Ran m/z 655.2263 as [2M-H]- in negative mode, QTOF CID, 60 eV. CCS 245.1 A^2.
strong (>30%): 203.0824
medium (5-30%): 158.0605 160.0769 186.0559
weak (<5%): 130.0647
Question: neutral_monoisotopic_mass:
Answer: 328.1172
Question: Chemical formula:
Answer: C16H16N4O4
Question: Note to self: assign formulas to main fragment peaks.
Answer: 203.0824 C11H11N2O2-; 186.0559 C11H8NO2-; 160.0769 C10H10NO-; 158.0605 C10H8NO-
Question: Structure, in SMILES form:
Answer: CN1C(=O)CC(C(=O)Nc2ccn(CC(=O)O)n2)c2ccccc21
